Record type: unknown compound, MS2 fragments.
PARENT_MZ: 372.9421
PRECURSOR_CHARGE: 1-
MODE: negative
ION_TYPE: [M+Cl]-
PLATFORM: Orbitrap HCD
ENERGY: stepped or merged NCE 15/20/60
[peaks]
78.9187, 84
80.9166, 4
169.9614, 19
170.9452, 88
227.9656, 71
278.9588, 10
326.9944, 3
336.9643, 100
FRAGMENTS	336.9643 C13H10BrN2O2S-; 170.9452 C6H4BrO-; 78.9187 Br-
FORMULA	C13H11BrN2O2S
SMILES	c1csc(C=NNC(=O)COc2cccc(Br)c2)c1
